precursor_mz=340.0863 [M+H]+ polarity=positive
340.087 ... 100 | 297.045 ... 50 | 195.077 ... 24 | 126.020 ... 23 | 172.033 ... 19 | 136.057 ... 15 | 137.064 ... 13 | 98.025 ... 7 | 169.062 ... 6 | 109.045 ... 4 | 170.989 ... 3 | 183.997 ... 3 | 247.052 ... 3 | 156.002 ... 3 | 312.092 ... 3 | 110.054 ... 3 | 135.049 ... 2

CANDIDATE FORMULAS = C15H15ClFN3O3 (+1.3 ppm), C10H18ClN5O4S (+6.5 ppm), C13H17N5O2S2 (-9.9 ppm); 87 CHNOPSFCl formulas within 10 ppm
FORMULA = C15H15ClFN3O3
FRAGMENTS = 297.045 C13H11ClFN2O3+; 195.077 C9H11N2O3+; 126.020 C5H4NO3+
DIAGNOSTIC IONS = 109.045 = fluorobenzyl
SMILES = COc1cc(C(=O)N2CCN(c3ccc(F)cc3Cl)CC2)on1
INSTRUMENT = Bruker timsTOF Pro 2
COLLISION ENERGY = 20/40/60 eV combined
CCS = 177.7
